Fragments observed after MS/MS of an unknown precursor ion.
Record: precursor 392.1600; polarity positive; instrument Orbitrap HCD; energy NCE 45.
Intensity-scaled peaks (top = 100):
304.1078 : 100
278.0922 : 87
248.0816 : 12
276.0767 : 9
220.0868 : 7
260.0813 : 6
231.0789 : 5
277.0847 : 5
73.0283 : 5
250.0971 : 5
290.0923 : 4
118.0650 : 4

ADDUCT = [M+H]+
NEUTRAL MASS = 391.1532
PRECURSOR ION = C22H22N3O4+
FRAGMENTS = 118.0650 C8H8N+
FORMULA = C22H21N3O4
RDBE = 14
CLASS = Diazanaphthalenes / Benzodiazines
GROUPS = aniline nitrogen, benzene ring, pyrimidine, alkyne
SMILES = C#Cc1cccc(Nc2ncnc3cc4c(cc23)OCCOCCOCCO4)c1
NAME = Icotinib
